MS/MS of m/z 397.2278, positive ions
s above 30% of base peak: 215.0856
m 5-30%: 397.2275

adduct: [M+H]+
neutral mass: 396.2195
candidate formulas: C19H32N4O3S (+2.6 ppm), C16H36N4O3S2 (-6.0 ppm), C19H29FN4O4 (+8.2 ppm); 55 CHNOPSFCl formulas within 10 ppm
formula: C19H32N4O3S
smiles: C1CCN(Cc2c(C)nn(CCS(C)(=O)=O)c2C)CC1N1CCCCC1=O
instrument: Bruker timsTOF Pro 2
collision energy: 20 eV
ccs: 189.9
